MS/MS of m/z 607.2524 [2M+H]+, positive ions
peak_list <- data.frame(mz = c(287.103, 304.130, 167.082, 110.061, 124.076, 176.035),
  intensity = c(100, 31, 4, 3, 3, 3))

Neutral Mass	303.1219
Formula	C15H17N3O4
Groups	amide; methoxy; benzene ring
Smiles	COc1ccc(C(N)=O)cc1NC(=O)Cc1c(C)noc1C
Instrument	Bruker timsTOF Pro 2
Collision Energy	stepped 20/40/60 eV
Ccs	238.1
